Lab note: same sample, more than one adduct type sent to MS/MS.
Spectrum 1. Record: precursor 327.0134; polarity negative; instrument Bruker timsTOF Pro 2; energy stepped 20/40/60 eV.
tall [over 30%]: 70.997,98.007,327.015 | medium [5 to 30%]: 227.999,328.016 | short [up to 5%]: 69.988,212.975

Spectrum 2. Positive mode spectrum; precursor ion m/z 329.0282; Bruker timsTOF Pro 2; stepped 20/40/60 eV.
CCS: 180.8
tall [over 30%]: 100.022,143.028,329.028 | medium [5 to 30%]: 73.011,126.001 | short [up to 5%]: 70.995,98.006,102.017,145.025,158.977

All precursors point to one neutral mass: 328.0207 from 327.0134 as [M-H]-; 328.0209 from 329.0282 as [M+H]+.
1. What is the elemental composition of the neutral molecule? C14H14Cl2N2OS
2. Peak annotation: from the [M-H]- precursor, 227.999 C10H8Cl2NO-; 98.007 C4H4NS-
3. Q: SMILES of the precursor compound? Cc1ncsc1C(=O)NC(C)(C)c1ccc(Cl)c(Cl)c1
